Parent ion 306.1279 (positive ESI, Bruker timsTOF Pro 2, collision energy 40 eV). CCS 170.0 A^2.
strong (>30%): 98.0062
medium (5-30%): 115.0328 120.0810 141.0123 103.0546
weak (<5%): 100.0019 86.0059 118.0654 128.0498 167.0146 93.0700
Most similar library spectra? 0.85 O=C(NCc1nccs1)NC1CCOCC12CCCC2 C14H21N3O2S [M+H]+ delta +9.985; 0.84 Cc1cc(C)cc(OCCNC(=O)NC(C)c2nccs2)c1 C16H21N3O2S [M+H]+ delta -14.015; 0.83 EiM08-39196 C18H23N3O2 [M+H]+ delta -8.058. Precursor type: [M+H]+. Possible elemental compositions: C12H17F6NO (-2.7 ppm), C15H19N3O2S (+2.7 ppm), C10H20ClN7S (+5.5 ppm); 40 CHNOPSFCl formulas within 10 ppm. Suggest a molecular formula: C15H19N3O2S. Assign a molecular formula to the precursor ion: C15H20N3O2S+. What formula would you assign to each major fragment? 120.0810 C8H10N+; 115.0328 C4H7N2S+; 98.0062 C4H4NS+. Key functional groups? urea, benzene ring, thiazole. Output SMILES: n1ccsc1CNC(=O)NCC(OCC)c1ccccc1.
